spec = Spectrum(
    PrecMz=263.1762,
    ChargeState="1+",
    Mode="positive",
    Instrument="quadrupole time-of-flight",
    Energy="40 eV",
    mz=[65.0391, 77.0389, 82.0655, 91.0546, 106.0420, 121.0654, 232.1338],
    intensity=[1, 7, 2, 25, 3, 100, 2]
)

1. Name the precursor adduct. [M+H]+
2. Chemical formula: C15H22N2O2
3. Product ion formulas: 121.0654 C8H9O+; 91.0546 C7H7+; 77.0389 C6H5+
4. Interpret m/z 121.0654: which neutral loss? C7H14N2O
5. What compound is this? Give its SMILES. CNC(=O)C1CCN(Cc2cccc(OC)c2)CC1
